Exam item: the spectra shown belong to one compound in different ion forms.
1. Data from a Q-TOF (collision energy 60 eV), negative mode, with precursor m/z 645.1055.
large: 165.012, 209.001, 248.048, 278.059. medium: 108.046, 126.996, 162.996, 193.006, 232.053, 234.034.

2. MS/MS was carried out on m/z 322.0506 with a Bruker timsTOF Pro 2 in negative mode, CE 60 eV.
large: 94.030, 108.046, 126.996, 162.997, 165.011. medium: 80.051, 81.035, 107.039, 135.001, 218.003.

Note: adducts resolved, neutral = 323.0564 from 645.1055 as [2M-H]-; 323.0579 from 322.0506 as [M-H]-.
Formula	C15H14ClNO5
Fragments	from the [M-H]- precursor, 165.011 C9H6ClO-; 162.997 C9H4ClO-; 126.996 C6H4ClO-; 108.046 C6H6NO-; 94.030 C5H4NO-
Smiles	O=C(O)C1COCCN1C(=O)C1=Cc2cc(Cl)ccc2OC1
